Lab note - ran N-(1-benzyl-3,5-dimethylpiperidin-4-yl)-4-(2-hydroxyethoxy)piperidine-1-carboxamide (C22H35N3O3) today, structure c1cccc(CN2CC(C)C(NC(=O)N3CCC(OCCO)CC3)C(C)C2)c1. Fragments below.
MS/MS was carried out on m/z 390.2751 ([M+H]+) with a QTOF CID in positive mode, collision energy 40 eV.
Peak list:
[245.166] 100 "C15H21N2O+"
[91.055] 82 "C7H7+"
[202.160] 27 "C14H20N+"
[84.082] 9 "C5H10N+"
[128.071] 8 "C6H10NO2+"
[110.061] 5 "C6H8NO+"
[153.103] 5 "C8H13N2O+"
[146.119] 3 "C7H16NO2+"
[120.081] 2 "C8H10N+"
[83.086] 2 "C6H11+"
